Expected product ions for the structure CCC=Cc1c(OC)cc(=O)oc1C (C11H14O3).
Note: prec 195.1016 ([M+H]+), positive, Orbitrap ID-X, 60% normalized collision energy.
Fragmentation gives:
> '43.0177': 22
> '53.0384': 8 = C4H5+
> '55.0540': 21 = C4H7+
> '65.0383': 17 = C5H5+
> '67.0540': 14 = C5H7+
> '68.9968': 44
> '77.0383': 20
> '79.0539': 29
> '83.0488': 10 = C5H7O+
> '91.0539': 100 = C7H7+
> '93.0695': 9 = C7H9+
> '95.0488': 23 = C6H7O+
> '103.0539': 10 = C8H7+
> '105.0695': 12 = C8H9+
> '109.0645': 7 = C7H9O+
> '115.0540': 28 = C9H7+
> '117.0696': 11 = C9H9+
> '119.0489': 7 = C8H7O+
> '165.0545': 8 = C9H9O3+
